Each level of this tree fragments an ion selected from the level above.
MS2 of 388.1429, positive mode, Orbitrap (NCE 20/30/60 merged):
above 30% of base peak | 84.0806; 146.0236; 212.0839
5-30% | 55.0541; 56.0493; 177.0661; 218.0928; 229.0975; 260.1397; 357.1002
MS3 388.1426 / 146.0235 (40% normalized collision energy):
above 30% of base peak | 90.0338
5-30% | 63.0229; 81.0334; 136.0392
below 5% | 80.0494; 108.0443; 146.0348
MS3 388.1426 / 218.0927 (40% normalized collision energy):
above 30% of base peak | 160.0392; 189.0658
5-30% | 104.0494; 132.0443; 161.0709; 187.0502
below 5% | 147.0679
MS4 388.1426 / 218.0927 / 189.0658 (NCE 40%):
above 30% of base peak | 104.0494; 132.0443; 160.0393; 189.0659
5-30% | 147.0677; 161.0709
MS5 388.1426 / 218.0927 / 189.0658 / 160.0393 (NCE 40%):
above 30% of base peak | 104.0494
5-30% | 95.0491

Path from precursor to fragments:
C20H23ClN3O3+, minus C12H19ClN2O gives C8H4NO2+
C20H23ClN3O3+, minus C9H11ClO gives C11H12N3O2+, minus CH3N gives C10H9N2O2+, minus CH3N gives C9H6NO2+
{"adduct": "[M+H]+", "formula": "C20H22ClN3O3", "class": "Benzenoids > Benzene and substituted derivatives > N-phenylureas", "smiles": "N1(C(=O)Nc2cccc(C(=O)NC)c2)CCC(Oc2ccccc2Cl)CC1"}
